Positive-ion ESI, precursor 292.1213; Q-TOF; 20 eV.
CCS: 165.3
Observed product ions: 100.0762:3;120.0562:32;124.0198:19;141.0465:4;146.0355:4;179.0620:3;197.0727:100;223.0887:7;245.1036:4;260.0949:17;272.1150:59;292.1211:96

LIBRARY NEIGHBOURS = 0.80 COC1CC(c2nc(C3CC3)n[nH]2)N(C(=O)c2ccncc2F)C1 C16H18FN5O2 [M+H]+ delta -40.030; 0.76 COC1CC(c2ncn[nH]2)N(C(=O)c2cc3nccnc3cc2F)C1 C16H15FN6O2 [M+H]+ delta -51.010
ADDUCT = [M+H]+
NEUTRAL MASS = 291.1132
FORMULA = C13H14FN5O2
FRAGMENTS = 272.1150 C13H14N5O2+; 260.0949 C12H11FN5O+; 223.0887 C11H12FN2O2+; 197.0727 C9H10FN2O2+; 179.0620 C9H8FN2O+; 141.0465 C6H6FN2O+; 124.0198 C6H3FNO+
SMILES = n1cn[nH]c1C1CC(OC)CN1C(=O)c1ccncc1F
